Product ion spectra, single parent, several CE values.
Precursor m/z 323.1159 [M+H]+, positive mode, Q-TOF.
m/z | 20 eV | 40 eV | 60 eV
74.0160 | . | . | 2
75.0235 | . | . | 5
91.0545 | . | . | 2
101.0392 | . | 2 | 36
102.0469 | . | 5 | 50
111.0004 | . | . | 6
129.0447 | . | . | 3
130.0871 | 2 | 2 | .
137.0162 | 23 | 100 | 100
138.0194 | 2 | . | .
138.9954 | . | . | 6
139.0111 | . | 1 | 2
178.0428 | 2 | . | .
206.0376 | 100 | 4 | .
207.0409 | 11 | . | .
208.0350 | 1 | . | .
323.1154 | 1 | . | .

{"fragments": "206.0376 C11H9ClNO+", "formula": "C16H19ClN2O3", "smiles": "Cc1nc(CN(CC(=O)O)C(C)C)oc1-c1ccc(Cl)cc1"}
